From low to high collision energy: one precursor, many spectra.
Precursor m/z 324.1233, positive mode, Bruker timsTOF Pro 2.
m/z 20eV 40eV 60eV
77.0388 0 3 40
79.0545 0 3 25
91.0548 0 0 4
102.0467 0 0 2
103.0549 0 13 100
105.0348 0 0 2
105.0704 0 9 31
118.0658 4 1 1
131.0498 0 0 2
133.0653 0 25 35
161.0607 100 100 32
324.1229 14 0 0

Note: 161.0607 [C10H9O2+] is the top peak at low CE, replaced by 103.0549 [C8H7+] once the energy is high.
1. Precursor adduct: [M+H]+
2. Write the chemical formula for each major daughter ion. 161.0607 C10H9O2+, 133.0653 C9H9O+, 105.0704 C8H9+, 103.0549 C8H7+, 79.0545 C6H7+, 77.0388 C6H5+
3. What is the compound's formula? C19H17NO4
4. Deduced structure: c1ccc2c(c1)C(C(=O)O)CN2C(=O)c1ccc2c(c1)CCOC2
